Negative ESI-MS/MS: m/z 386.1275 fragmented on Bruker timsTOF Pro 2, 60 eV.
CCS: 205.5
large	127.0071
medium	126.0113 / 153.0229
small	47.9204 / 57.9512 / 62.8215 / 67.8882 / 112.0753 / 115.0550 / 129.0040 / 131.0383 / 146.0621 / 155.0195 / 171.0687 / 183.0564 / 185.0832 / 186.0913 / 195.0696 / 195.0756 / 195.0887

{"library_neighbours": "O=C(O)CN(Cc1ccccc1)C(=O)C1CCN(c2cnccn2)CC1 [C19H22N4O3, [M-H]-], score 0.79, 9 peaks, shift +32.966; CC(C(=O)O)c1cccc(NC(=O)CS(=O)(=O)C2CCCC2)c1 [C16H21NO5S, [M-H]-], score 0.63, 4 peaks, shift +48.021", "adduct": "[M-H]-", "candidate_formulas": "C20H22ClN3O3 (-0.5 ppm), C18H21ClF3N3O (+5.8 ppm), C26H17N3O (-6.2 ppm), C11H23FN5O7P (+7.4 ppm), C20H21NO7 (+7.7 ppm); 109 CHNOPSFCl formulas within 10 ppm", "formula": "C20H22ClN3O3", "fragments": "195.0696 C10H12ClN2-; 153.0229 C7H6ClN2-; 127.0071 C5H4ClN2-; 126.0113 C6H5ClN-", "smiles": "CN(Cc1ccc(C(=O)O)cc1)C(=O)C1CCN(c2ccc(Cl)cn2)CC1"}
